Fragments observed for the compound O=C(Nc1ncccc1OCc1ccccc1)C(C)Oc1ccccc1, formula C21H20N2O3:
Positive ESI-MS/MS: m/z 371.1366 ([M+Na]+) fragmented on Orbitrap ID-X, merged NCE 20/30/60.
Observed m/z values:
  371.1365|100 = C21H20N2NaO3+
  159.0169|38 = C6H4N2NaO2+
  280.0824|15 = C14H13N2NaO3+
  132.0293|15 = C5H5N2NaO+
  278.1035|10 = C15H15N2NaO2+
  223.0837|7 = C12H12N2NaO+
  187.0487|6
  277.0960|6
  186.0409|6
  91.0540|5 = C7H7+
  201.0649|4
